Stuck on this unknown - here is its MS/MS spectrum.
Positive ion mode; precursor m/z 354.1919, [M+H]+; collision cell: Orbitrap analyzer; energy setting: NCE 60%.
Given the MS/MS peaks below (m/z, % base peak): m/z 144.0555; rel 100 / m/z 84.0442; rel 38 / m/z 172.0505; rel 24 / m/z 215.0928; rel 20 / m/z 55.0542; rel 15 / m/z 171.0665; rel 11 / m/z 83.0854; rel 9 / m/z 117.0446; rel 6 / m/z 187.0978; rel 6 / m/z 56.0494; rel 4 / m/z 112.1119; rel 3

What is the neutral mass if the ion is [M+H]+? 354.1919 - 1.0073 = 353.1846 Da.
Note: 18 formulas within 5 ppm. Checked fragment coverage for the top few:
C14H24ClN9 +0.9 ppm, 79%
C19H23N5O2 -1.6 ppm, 100%
C10H25FN9O2P -1.9 ppm, 55%
C16H24FN5O3 -4.8 ppm, 77%
A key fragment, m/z 84.0442, matches C4H6NO+ derived from C19H23N5O2 and has no counterpart in C14H24ClN9.
Top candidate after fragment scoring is C19H23N5O2 at -1.6 ppm with RDBE 11.
Explaining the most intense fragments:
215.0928 C11H11N4O+, loss of C8H13NO
172.0505 C9H6N3O+, loss of C10H18N2O
144.0555 C8H6N3+, loss of C11H18N2O2
84.0442 C4H6NO+, loss of C15H18N4O
55.0542 C4H7+, loss of C15H17N5O2
In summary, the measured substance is C1(N2CCC(NC(=O)c3ccnc(-c4ncc[nH]4)c3)C2=O)CCCCC1, of composition C19H23N5O2.
